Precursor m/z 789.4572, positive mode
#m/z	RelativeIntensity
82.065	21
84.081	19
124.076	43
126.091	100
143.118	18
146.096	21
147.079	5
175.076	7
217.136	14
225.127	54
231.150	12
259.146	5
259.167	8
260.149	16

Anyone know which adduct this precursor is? [2M+H]+. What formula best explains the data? C24H30N2O3. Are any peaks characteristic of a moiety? 84.081 = tetrahydropyridinium (piperidine type). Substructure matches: amide; benzene ring; piperidine. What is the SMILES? c1ccccc1C(Oc1cccc(C(C)C)c1)C(=O)NC1CCN(C(C)=O)CC1. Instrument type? Bruker timsTOF Pro 2. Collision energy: 60 eV.
